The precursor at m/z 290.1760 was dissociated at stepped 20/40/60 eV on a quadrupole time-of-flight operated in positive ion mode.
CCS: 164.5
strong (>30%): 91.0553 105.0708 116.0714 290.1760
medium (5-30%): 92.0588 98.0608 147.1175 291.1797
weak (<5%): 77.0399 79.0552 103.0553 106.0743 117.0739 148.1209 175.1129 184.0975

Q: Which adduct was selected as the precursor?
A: [M+H]+
Q: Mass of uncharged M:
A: 289.1678
Q: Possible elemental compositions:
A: C10H23N7OS (+0.8 ppm), C17H23NO3 (+3.2 ppm), C7H21F2N7O3 (+4.6 ppm), C15H20FN5 (-5.4 ppm); 12 CHNOPSFCl formulas within 10 ppm
Q: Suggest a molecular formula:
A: C17H23NO3
Q: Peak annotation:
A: 184.0975 C9H14NO3+; 147.1175 C11H15+; 116.0714 C5H10NO2+; 105.0708 C8H9+; 98.0608 C5H8NO+; 91.0553 C7H7+
Q: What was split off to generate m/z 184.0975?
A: C8H10
Q: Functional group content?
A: carboxylic acid; amide; benzene ring; pyrrolidine
Q: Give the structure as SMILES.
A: CC(C)C(Cc1ccccc1)C(=O)N1CCC(C(=O)O)C1
Q: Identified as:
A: 1-(2-benzyl-3-methylbutanoyl)pyrrolidine-3-carboxylic acid
